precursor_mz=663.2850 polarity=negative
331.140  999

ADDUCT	[2M-H]-
NEUTRAL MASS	332.1460
FORMULA	C14H19F3N4O2
RDBE	6
INSTRUMENT	Bruker timsTOF Pro 2
COLLISION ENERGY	60 eV
CCS	240.4
